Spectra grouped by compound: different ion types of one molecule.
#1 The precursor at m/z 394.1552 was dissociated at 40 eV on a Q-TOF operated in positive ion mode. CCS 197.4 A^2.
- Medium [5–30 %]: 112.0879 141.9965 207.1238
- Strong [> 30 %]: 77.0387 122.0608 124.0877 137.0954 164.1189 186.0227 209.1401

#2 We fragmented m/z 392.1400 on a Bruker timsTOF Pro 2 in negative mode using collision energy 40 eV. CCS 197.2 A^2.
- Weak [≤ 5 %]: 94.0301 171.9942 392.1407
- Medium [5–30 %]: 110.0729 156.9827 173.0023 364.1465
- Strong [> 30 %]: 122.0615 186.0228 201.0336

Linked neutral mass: 393.1479 from 394.1552 as [M+H]+, 393.1473 from 392.1400 as [M-H]-
1. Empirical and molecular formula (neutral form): C17H23N5O4S
2. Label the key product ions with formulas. from the [M-H]- precursor, 364.1465 C16H22N5O3S-, 201.0336 C7H9N2O3S-, 186.0228 C7H8NO3S-, 173.0023 C5H5N2O3S-, 122.0615 C7H8NO-
3. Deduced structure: CCOc1ccc(S(=O)(=O)NC2CCCN(c3cc(C)nn3C)C2=O)cn1
